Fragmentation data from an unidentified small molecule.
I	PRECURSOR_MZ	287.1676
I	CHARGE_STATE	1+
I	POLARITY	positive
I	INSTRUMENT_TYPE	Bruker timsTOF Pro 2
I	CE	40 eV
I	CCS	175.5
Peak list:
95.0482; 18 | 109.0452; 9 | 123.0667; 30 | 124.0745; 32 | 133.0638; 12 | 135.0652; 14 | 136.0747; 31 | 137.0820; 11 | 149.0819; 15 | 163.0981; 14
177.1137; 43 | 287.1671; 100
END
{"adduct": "[M+H]+", "neutral_mass": "286.1594", "precursor_ion": "C16H20FN4+", "fragments": "177.1137 C9H13N4+; 136.0747 C6H8N4+; 124.0745 C5H8N4+; 123.0667 C5H7N4+; 95.0482 C4H5N3+", "diagnostic_ions": "109.0452 = fluorobenzyl", "formula": "C16H19FN4", "rdbe": "9", "groups": "aniline nitrogen, benzene ring, piperidine, pyrimidine, aryl fluoride", "smiles": "Nc1nccc(N2CCC(Cc3cccc(F)c3)CC2)n1"}
